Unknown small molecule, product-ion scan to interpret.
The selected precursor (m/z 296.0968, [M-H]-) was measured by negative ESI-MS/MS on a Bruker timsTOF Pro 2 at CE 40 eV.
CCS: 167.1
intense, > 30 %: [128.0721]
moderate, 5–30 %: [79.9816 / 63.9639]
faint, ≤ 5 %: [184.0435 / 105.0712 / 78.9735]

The [M-H]- assignment implies a neutral mass of 296.0968 + 1.0073 = 297.1041 Da.
Candidates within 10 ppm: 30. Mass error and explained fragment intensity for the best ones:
C11H20FNO5S -1.8 ppm, 100%
C14H19NO4S +2.0 ppm, 100%
C9H20ClN5O2S +4.9 ppm, 100%
C8H20N5O3PS +5.5 ppm, 100%
Equal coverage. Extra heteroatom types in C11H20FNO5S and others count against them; C14H19NO4S stands (+2.0 ppm, RDBE 6).
Key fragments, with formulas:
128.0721 C6H10NO2-, loss of C8H8O2S
79.9816 H2NO2S-, loss of C14H16O2
63.9639 O2S-, loss of C14H18NO2
Substructure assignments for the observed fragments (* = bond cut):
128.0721 *NC1(C(=O)O)CCCC1
79.9816 *NS(*)(=O)=O
Identified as Cc1ccccc1CS(=O)(=O)NC1(C(=O)O)CCCC1 (molecular formula C14H19NO4S).
